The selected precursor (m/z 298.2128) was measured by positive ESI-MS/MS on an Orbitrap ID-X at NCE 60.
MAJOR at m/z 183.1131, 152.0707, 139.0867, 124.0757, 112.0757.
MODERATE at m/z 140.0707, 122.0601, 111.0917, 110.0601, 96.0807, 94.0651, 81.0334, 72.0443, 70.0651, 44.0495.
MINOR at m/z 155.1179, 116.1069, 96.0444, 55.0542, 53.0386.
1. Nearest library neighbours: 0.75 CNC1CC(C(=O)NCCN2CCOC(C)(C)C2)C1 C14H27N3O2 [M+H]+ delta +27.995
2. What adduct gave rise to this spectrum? [M+H]+
3. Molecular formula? C15H27N3O3
4. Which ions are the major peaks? 183.1131 C9H15N2O2+, 152.0707 C8H10NO2+, 139.0867 C7H11N2O+, 124.0757 C7H10NO+, 112.0757 C6H10NO+
5. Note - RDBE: 4
6. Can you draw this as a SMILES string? CN1CCC(C(=O)NCCN2CCOCC2(C)C)CC1=O
